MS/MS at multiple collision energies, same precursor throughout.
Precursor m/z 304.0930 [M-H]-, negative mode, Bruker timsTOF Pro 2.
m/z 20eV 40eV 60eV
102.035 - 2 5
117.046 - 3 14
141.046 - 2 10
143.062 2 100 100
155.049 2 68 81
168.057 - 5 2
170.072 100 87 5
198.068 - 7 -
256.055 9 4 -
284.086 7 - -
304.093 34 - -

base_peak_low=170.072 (C10H8N3-); base_peak_high=143.062 (C9H7N2-)
1. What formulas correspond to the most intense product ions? 170.072 C10H8N3-, 143.062 C9H7N2-
2. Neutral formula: C15H16FN3OS
3. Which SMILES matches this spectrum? Cc1cc(NC(=O)C2CCCS2)n(-c2ccccc2F)n1
